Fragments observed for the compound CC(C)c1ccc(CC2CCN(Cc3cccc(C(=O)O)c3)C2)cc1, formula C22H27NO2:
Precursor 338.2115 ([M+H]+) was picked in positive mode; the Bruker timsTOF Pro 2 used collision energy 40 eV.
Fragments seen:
| mz | intensity |
| ----- | ----- |
| 135.045 | 100 |
| 133.102 | 14 |
| 338.213 | 9 |
| 202.160 | 7 |
| 143.085 | 6 |
| 77.039 | 2 |
| 107.050 | 2 |
CCS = 178.3
